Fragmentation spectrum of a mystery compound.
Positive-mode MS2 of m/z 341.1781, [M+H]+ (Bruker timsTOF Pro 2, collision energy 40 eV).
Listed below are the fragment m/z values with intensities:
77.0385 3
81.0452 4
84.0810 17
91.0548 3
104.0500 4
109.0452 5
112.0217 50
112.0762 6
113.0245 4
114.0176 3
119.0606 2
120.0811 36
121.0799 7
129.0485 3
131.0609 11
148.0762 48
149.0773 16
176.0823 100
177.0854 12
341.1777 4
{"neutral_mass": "340.1699", "fragments": "109.0452 C7H6F+; 104.0500 C7H6N+; 81.0452 C4H5N2+", "diagnostic_ions": "109.0452 = fluorobenzyl; 77.0385 = phenyl", "formula": "C19H21FN4O", "groups": "amide, benzene ring, pyrrolidine, aryl fluoride", "smiles": "O=C(c1ccc(N2CCCC2)nn1)N1CCCC1c1cccc(F)c1"}
